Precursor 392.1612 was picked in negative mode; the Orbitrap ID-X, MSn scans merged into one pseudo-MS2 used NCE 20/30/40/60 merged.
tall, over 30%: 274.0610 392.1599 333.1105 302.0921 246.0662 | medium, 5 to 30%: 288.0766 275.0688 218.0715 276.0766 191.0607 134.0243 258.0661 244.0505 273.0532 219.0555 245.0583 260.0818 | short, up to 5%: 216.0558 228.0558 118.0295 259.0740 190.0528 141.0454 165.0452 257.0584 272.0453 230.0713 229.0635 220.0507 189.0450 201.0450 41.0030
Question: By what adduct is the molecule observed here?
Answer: [M-H]-
Question: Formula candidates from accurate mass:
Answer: C10H23F4N9OS (+0.6 ppm), C22H23N3O4 (-1.0 ppm), C12H29F2N5O3S2 (+1.2 ppm), C17H23F4N3O3 (+2.3 ppm), C22H26ClF2NO (+3.5 ppm); 46 CHNOPSFCl formulas within 5 ppm
Question: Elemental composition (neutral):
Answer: C22H23N3O4
Question: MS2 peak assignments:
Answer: 302.0921 C18H12N3O2-, 288.0766 C17H10N3O2-, 276.0766 C16H10N3O2-, 274.0610 C16H8N3O2-, 246.0662 C15H8N3O-
Question: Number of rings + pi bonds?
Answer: 13
Question: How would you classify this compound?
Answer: Diazanaphthalenes / Benzodiazines
Question: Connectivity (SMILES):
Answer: C#Cc1cccc(Nc2ncnc3cc(OCCOC)c(OCCOC)cc23)c1
Question: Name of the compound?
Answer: Erlotinib
